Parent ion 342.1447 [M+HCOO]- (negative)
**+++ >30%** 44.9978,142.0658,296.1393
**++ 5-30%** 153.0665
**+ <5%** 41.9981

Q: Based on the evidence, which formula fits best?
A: C17H19N3O2
Q: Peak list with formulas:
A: 296.1393 C17H18N3O2-, 153.0665 C7H9N2O2-, 142.0658 C10H8N-
Q: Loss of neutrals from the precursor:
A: CH2O2 (formic acid from the adduct) to 296.1393
Q: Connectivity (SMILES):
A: O=C(NCC(=O)N1CCCC1)Nc1ccc2ccccc2c1
Q: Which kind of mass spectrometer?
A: Orbitrap ID-X
Q: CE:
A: 20% (normalized)
